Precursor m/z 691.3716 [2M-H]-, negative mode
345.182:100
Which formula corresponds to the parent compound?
C19H26N2O4
Major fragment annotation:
345.182 C19H25N2O4-
Degrees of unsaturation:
8
Instrument:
Bruker timsTOF Pro 2
Energy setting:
20 eV
Collision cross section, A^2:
255.4
